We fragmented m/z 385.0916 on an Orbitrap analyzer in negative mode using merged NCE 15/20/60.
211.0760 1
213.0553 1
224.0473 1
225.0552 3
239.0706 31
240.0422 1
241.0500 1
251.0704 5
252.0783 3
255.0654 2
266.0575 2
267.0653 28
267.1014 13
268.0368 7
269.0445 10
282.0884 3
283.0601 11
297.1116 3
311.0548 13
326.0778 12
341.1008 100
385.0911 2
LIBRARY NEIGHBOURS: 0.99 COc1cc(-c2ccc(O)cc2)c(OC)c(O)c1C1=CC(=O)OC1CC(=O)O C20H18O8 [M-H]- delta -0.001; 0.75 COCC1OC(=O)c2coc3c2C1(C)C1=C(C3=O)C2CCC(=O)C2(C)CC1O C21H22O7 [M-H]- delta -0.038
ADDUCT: [M-H]-
NEUTRAL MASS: 386.1002
CANDIDATE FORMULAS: C17H24ClN2O2PS (+1.1 ppm), C20H18O8 (-3.3 ppm), C16H14N6O6 (+3.6 ppm), C15H22Cl2F6 (-3.6 ppm); 84 CHNOPSFCl formulas within 5 ppm
FORMULA: C20H18O8
CLASS: Benzenoids > Benzene and substituted derivatives > Biphenyls and derivatives
GROUPS: lactone; ketone; phenol; methoxy; benzene ring
SMILES: COc1c(C2=CC(=O)CC(OC)C(=O)O2)cc(O)c(-c2ccc(O)cc2)c1O
